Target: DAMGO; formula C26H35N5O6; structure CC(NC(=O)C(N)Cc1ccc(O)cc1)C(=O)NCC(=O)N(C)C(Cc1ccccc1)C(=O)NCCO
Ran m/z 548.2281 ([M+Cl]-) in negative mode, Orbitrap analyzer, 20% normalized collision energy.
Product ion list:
mz,intensity,formula
178.086,3,
290.113,6,
308.123,12,
321.155,4,
502.224,29,
512.249,100,
520.235,3,
548.229,9,
